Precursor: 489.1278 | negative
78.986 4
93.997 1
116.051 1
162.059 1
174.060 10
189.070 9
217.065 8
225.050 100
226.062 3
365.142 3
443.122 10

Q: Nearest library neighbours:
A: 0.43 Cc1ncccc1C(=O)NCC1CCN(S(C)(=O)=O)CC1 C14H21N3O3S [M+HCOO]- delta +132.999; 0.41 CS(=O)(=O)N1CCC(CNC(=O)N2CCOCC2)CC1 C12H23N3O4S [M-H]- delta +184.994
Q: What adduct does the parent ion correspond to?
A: [M+HCOO]-
Q: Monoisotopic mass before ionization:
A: 444.1290
Q: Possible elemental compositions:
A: C21H24N4O3S2 (+1.4 ppm), C18H23ClF2N6OS (-3.3 ppm), C22H22F5O2P (+4.1 ppm), C17H22ClFN6O5 (-6.4 ppm), C15H24Cl2F2N6O3 (+9.2 ppm); 293 CHNOPSFCl formulas within 10 ppm
Q: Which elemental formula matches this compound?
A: C21H24N4O3S2
Q: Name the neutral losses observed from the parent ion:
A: CH2O2 (formic acid from the adduct) to 443.122
Q: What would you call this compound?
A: N-[(1-methanesulfonylpiperidin-4-yl)methyl]-1-phenyl-3-(thiophen-2-yl)-1H-pyrazole-4-carboxamide
Q: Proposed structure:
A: C1(CNC(=O)c2cn(-c3ccccc3)nc2-c2cccs2)CCN(S(C)(=O)=O)CC1
Q: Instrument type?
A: Bruker timsTOF Pro 2
Q: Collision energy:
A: 40 eV
Q: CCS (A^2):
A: 219.6
